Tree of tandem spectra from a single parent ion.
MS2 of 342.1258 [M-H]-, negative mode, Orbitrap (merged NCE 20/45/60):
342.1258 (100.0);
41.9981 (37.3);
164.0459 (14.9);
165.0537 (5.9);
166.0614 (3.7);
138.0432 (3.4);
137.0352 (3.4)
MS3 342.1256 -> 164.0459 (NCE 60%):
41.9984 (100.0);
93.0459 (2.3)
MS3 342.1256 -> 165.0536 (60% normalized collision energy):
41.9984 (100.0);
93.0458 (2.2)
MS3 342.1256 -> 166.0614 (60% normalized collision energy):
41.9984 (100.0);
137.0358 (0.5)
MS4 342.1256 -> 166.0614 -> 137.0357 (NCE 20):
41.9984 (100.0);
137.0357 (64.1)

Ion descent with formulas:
C18H17FN3O3- -(C11H11FO)-> C7H6N3O2-
C18H17FN3O3- -(C11H10FO)-> C7H7N3O2-
C18H17FN3O3- -(C11H9FO)-> C7H8N3O2- -(CH3N)-> C6H5N2O2-
1. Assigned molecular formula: C18H18FN3O3
2. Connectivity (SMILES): O=C(C(c1ccc(F)cc1)C1CC1)N1CCc2c([nH]c(=O)[nH]c2=O)C1
